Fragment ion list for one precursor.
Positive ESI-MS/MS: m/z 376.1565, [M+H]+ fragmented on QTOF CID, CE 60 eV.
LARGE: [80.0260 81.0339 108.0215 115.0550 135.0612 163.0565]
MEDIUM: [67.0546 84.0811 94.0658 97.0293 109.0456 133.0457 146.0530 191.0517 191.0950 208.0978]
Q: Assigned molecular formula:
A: C20H22FNO5
Q: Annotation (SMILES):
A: C1CCC(C(=O)OCC)CN1C(=O)c1ccc(COc2ccc(F)cc2)o1
